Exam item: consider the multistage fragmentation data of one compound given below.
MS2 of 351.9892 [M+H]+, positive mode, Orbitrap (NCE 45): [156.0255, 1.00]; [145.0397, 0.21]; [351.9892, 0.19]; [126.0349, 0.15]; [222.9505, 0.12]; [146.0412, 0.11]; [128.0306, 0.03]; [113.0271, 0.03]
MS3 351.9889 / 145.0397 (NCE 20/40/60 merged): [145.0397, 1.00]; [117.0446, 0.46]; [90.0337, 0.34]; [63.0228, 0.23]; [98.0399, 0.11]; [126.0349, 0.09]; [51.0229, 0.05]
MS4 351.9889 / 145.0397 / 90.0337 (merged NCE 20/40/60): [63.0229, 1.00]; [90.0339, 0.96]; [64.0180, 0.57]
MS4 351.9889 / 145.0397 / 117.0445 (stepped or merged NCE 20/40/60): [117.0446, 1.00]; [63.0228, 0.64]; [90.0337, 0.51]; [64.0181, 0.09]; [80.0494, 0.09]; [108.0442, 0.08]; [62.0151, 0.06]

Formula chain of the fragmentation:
C14H9BrF2N3O+, minus C6H4BrF2N gives C8H5N2O+, minus C2HNO gives C6H4N+
C14H9BrF2N3O+, minus C6H4BrF2N gives C8H5N2O+, minus CO gives C7H5N2+
Elemental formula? C14H8BrF2N3O
Structure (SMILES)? [nH]1cc(C(=O)c2c(F)ccc(N)c2F)c2cc(Br)cnc12
